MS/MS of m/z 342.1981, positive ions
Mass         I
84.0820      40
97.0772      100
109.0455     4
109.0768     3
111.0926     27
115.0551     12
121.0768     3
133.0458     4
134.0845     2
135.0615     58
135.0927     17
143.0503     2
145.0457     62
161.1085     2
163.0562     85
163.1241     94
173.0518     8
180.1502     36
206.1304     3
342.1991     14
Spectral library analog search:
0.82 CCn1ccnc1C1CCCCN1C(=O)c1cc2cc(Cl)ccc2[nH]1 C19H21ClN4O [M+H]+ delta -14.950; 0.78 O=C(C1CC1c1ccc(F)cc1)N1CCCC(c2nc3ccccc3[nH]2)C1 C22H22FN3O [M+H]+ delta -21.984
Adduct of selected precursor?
[M+H]+
Elemental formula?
C20H24FN3O
Proposed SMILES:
CCn1ccnc1C1CCCCN1C(=O)C1CC1c1ccc(F)cc1
Assigned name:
2-(1-ethyl-1H-imidazol-2-yl)-1-[(1R,2R)-2-(4-fluorophenyl)cyclopropanecarbonyl]piperidine
MS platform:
Bruker timsTOF Pro 2
Collision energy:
40 eV
Collision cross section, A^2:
186.3
